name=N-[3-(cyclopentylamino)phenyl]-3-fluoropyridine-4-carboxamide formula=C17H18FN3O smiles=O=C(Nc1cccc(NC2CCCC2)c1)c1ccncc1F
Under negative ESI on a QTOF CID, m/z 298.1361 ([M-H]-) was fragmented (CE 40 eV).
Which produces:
> 30 %: 96.026 [C5H3FN-] 201.104 [C12H13N2O-] | 5–30 %: 76.020 133.041 [C7H5N2O-] 199.088 [C12H11N2O-]
Collision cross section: 178.6
